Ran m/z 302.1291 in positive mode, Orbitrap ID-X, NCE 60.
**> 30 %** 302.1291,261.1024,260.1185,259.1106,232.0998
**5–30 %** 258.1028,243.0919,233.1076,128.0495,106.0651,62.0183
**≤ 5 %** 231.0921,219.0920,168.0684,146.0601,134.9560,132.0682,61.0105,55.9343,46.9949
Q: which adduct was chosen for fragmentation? [M+H]+
Monoisotopic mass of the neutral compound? 301.1215
Looking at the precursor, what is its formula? C19H16N3O+
What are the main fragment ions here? 260.1185 C17H14N3+, 243.0919 C17H11N2+, 106.0651 C7H8N+
m/z 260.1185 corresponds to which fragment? C17H14N3+
Annotated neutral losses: C2H2O (ketene) to 260.1185
Best-fit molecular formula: C19H15N3O
double_bond_equivalents: 14
Functional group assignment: amide; benzene ring; pyridine; imidazole
What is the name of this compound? N-(4-imidazo[2,1-a]isoquinolin-2-ylphenyl)acetamide
Report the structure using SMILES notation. c1ccc2ccn3cc(-c4ccc(NC(C)=O)cc4)nc3c2c1
